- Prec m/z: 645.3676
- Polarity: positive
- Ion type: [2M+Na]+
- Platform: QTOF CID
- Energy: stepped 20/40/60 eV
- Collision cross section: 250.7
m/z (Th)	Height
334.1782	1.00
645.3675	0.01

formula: C20H25NO2
precursor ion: C40H50N2NaO4+
fragments: 334.1782 C20H25NNaO2+
